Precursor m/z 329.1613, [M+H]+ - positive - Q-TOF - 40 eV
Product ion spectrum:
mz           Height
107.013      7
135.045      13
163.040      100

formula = C17H20N4O3
groups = amide, benzene ring, piperidine
smiles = Cn1cnnc1C1CCN(C(=O)c2ccc3c(c2)OCCO3)CC1
